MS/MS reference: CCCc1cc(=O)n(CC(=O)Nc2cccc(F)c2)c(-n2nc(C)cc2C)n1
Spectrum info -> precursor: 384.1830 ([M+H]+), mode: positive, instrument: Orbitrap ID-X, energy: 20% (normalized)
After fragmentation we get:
mz,intensity
233.0723,49
233.1396,162
245.1395,139
273.1346,555
384.1827,999
